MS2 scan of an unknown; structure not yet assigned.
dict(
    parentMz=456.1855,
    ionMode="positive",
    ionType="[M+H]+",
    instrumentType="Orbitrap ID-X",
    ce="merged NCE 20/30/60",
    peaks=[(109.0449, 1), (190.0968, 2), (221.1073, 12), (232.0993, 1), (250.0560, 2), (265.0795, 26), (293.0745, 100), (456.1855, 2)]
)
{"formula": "C26H25N5OS", "smiles": "C(=O)(c1cc2c(s1)-c1c(C)nn(-c3ccccc3)c1CC2)N1CCN(c2ccccn2)CC1", "name": "1-{8-METHYL-6-PHENYL-4H,5H,6H-THIENO[2,3-E]INDAZOLE-2-CARBONYL}-4-(PYRIDIN-2-YL)PIPERAZINE"}
